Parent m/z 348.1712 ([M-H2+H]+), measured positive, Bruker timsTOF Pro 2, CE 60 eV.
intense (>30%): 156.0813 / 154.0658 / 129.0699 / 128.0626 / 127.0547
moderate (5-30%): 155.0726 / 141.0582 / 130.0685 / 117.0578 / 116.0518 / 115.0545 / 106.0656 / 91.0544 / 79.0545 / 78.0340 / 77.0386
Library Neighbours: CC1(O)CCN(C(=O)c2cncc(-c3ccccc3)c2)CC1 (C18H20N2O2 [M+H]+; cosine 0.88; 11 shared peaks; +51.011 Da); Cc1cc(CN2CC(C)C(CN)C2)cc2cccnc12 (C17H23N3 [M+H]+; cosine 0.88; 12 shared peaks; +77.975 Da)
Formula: C21H23N3O2
Fragments: 156.0813 C11H10N+, 154.0658 C11H8N+, 129.0699 C10H9+, 128.0626 C10H8+, 127.0547 C10H7+
Diagnostic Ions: 77.0386 = phenyl
Smiles: N1(c2cccc(CNC(=O)c3ccc(C)c(NC(C)=O)c3)c2)CC=CC1
